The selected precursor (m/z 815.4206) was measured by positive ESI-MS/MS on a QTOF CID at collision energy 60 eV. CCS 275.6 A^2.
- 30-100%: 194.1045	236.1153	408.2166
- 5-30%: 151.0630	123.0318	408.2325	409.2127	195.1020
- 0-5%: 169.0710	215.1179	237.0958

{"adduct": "[2M+H]+", "formula": "C21H25N7O2", "fragments": "236.1153 C10H14N5O2+; 194.1045 C8H12N5O+; 151.0630 C6H7N4O+; 123.0318 C4H3N4O+", "smiles": "Cc1nn(-c2ccccc2)c(C)c1C1COCCN1C(=O)c1nc2n(n1)CCCN2"}
